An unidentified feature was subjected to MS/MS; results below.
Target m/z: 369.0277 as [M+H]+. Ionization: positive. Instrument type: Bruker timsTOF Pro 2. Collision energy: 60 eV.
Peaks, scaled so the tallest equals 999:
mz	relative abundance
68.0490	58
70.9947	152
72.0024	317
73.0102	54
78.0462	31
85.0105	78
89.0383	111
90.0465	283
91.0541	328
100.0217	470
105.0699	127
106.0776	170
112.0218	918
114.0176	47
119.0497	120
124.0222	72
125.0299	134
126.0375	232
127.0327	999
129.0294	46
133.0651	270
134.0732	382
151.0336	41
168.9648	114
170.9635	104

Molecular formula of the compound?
C15H17BrN2O2S
Compound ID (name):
2-(2-bromo-4-methylphenoxy)-N-[(4-methyl-1,3-thiazol-2-yl)methyl]propanamide
Molecular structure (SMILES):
Cc1ccc(OC(C)C(=O)NCc2nc(C)cs2)c(Br)c1
